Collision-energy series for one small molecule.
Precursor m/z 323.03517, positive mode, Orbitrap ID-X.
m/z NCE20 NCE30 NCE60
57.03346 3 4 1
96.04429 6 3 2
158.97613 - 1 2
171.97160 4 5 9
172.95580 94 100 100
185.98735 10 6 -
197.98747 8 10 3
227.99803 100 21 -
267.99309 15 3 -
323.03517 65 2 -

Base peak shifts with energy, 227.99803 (C10H8Cl2NO+) first, then 172.95580 (C7H3Cl2O+) at the top of the ramp.
- Which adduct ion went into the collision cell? [M+H]+
- For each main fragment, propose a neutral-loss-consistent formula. 227.99803 C10H8Cl2NO+; 172.95580 C7H3Cl2O+
- MolecularFormula: C15H12Cl2N2O2
- Report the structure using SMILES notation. O=C(c1ccc(Cl)cc1Cl)N1CC(Oc2ccncc2)C1
